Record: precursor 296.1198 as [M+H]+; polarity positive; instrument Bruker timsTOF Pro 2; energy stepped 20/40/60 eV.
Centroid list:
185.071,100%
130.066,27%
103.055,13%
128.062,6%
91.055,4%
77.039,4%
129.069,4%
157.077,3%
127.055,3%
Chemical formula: C17H14FN3O
Which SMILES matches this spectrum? Cc1ccc(-c2cc(C(=O)Nc3ccccc3F)[nH]n2)cc1
